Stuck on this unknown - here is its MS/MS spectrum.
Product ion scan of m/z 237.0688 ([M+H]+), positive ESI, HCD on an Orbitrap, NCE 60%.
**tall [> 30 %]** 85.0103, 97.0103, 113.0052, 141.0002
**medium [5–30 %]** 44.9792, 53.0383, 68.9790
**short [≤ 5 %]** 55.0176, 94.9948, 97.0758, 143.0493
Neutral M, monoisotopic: 236.0619. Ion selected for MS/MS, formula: C11H13N2O2S+. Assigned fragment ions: 141.0002 C6H5O2S+, 113.0052 C5H5OS+, 97.0103 C5H5S+. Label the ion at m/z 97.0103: C5H5S+. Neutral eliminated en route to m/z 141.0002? C5H8N2. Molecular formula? C11H12N2O2S. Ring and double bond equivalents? 7. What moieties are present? carboxylic acid, thiophene, pyrazole. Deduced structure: Cc1cc(C)n(Cc2ccc(C(=O)O)s2)n1.
